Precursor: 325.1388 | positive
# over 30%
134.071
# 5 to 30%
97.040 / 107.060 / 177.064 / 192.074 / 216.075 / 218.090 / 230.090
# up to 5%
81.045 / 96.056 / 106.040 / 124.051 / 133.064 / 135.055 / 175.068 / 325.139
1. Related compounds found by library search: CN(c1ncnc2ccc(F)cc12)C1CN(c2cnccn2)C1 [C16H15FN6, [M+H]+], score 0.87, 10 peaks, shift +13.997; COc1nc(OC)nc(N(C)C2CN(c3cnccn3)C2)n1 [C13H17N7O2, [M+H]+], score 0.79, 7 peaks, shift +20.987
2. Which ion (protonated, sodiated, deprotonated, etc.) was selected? [M+H]+
3. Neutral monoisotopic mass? 324.1310
4. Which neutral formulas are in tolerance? C14H15F3N6 (+1.5 ppm), C10H20F4N2O5 (+2.1 ppm), C21H18F2O (-3.2 ppm), C15H23ClF2O3 (+3.5 ppm); 22 CHNOPSFCl formulas within 5 ppm
5. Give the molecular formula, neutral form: C14H15F3N6
6. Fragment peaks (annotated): 230.090 C10H11F3N3+, 218.090 C9H11F3N3+, 216.075 C9H9F3N3+, 134.071 C7H8N3+, 107.060 C6H7N2+
7. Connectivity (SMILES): Cc1nc(N(C)C2CN(c3cnccn3)C2)cc(C(F)(F)F)n1
8. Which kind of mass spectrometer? Orbitrap ID-X
9. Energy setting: NCE 45
